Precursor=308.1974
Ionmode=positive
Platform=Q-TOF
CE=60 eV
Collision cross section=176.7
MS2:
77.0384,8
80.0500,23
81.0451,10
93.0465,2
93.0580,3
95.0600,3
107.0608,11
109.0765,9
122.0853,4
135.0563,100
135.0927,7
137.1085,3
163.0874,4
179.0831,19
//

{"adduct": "[M+H]+", "formula": "C16H25N3O3", "groups": "amide; alcohol; pyrazole", "smiles": "CCn1nc2c(c1C(=O)NCC1CC(O)C1)CC(C)OC2C"}
